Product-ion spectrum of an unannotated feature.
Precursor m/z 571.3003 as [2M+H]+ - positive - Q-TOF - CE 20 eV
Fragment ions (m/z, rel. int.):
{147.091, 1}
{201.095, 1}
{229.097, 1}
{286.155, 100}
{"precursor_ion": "C32H39N6O4+", "fragments": "286.155 C16H20N3O2+", "formula": "C16H19N3O2", "smiles": "CCc1ccccc1-c1noc(C2CC(=O)N(CC)C2)n1"}
